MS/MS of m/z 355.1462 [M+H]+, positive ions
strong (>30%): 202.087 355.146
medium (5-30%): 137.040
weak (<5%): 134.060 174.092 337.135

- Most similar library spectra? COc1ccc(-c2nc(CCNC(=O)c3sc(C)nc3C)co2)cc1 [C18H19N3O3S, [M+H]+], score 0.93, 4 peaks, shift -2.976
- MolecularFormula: C20H19FN2O3
- Identify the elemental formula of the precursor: C20H20FN2O3+
- Major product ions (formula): 137.040 C8H6FO+
- Annotation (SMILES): COc1ccc(-c2nc(CCNC(=O)c3cccc(F)c3C)co2)cc1
- Instrument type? Bruker timsTOF Pro 2
- CE: 20 eV
- Collision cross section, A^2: 184.8
